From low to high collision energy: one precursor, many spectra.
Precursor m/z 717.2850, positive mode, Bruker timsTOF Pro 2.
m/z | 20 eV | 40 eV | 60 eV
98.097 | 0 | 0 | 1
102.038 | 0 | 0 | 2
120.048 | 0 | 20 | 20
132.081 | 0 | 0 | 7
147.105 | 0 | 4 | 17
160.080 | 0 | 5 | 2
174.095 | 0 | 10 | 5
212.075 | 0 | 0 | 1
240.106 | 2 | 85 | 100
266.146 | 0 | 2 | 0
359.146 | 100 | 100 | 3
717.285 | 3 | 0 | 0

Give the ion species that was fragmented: [2M+H]+
What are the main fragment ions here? 240.106 C12H18NO2S+; 147.105 C10H13N+; 120.048 C4H10NOS+
Which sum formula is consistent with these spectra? C16H26N2O3S2
Structure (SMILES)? CCS(=O)(=O)c1ccc(NCC(C)(C)N2CCS(=O)CC2)cc1
